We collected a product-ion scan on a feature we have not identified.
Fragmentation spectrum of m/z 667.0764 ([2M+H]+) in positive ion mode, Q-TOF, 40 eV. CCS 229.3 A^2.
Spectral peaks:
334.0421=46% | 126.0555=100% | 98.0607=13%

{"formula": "C15H12ClN3O2S", "groups": "lactam; benzene ring; thiophene; aryl chloride", "smiles": "O=C1CC(c2nc(-c3sc4ccccc4c3Cl)no2)CCN1"}
